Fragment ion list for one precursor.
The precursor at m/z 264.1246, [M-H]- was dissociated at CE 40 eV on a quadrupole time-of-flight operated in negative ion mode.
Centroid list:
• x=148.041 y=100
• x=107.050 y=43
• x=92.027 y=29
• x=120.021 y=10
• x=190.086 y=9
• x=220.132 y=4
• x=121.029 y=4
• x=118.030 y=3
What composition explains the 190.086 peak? C11H12NO2-. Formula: C14H19NO4. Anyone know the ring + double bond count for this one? 6. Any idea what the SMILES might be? COc1ccc(C(=O)NC(C(=O)O)C(C)(C)C)cc1. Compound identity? 2-[(4-methoxyphenyl)formamido]-3,3-dimethylbutanoic acid.
